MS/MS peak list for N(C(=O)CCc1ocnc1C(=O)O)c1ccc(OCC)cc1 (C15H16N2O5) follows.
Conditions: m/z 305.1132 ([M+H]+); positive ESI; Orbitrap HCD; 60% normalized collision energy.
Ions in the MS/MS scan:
55.018 8 C3H3O+
56.049 28 C3H6N+
66.034 18 C4H4N+
84.044 19 C4H6NO+
108.044 28 C6H6NO+
110.060 42 C6H8NO+
111.044 7
122.023 15 C6H4NO2+
138.091 27 C8H12NO+
140.034 100 C6H6NO3+
148.039 10 C8H6NO2+
162.055 8 C9H8NO2+
